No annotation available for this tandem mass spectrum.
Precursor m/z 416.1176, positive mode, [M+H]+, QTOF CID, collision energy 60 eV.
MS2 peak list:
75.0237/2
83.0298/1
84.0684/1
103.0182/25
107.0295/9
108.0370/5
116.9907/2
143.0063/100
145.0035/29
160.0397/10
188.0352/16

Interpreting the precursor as [M+H]+ gives M = 416.1176 - 1.0073, i.e. 415.1103 Da.
formula_candidates=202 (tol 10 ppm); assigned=C21H19ClFN3O3; error=+1.0 ppm; rdbe=13
Fragments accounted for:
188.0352 C10H6NO3+, loss of C11H14ClFN2
160.0397 C9H6NO2+, loss of C12H14ClFN2O
143.0063 C7H5ClF+, loss of C14H15N3O3
107.0295 C7H4F+, loss of C14H16ClN3O3
103.0182 C7H3O+, loss of C14H17ClFN3O2
Observed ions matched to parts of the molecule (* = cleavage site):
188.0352 *C(=O)c1ccc2c(c1)C(=O)N(C)C2=O
160.0397 *c1ccc2c(c1)C(=O)N(C)C2=O
143.0063 *Cc1c(F)cccc1Cl
107.0295 *Cc1c(*)cccc1F
All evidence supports C21H19ClFN3O3 with the connectivity CN1C(=O)c2ccc(C(=O)N3CCN(Cc4c(F)cccc4Cl)CC3)cc2C1=O.
